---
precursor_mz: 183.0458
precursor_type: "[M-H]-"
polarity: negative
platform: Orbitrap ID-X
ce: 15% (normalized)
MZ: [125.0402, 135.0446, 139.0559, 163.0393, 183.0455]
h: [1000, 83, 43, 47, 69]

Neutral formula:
C9H9FO3
Predicted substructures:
carboxylic acid, benzene ring, aryl fluoride
What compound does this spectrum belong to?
2-(2-fluoro-5-methylphenoxy)acetic acid
Give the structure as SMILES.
Cc1ccc(F)c(OCC(=O)O)c1
